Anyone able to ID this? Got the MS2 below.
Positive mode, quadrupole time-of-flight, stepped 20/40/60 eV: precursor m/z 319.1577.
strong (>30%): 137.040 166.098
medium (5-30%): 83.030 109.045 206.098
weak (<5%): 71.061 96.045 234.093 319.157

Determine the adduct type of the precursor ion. [M+H]+. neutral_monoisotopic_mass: 318.1492. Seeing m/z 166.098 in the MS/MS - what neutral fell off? C8H8FNO. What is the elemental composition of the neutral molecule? C16H19FN4O2. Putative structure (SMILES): Cc1ccc(F)c(C(=O)N2CCCC2c2nc(N(C)C)no2)c1.
